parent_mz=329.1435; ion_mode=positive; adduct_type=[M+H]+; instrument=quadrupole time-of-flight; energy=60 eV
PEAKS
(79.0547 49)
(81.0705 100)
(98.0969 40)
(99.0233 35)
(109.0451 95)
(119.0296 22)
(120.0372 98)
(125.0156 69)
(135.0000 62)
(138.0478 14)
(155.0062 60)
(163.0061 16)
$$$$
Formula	C16H22ClFN2O2
Smiles	CC(=O)NC1CCC(NC(CO)c2ccc(Cl)c(F)c2)CC1
